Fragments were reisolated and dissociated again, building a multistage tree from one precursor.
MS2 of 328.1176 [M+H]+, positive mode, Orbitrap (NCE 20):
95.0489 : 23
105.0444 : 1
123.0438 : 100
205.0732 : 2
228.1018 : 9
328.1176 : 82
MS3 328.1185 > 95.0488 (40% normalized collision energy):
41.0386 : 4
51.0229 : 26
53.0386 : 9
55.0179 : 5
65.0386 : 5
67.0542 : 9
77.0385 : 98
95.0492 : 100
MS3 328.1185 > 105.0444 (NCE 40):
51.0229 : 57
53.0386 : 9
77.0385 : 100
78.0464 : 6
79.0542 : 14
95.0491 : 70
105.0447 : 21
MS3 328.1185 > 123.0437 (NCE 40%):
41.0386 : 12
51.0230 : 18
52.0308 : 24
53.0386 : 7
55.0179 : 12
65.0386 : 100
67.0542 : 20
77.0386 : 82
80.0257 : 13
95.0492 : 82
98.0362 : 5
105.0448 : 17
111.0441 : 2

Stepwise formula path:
C18H18NO5+ -(C12H11NO4)-> C6H7O+
C18H18NO5+ -(C11H11NO3)-> C7H7O2+
{"formula": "C18H17NO5", "smiles": "COc1ccccc1Oc1ccc(N2CC(C(=O)O)CC2=O)cc1"}
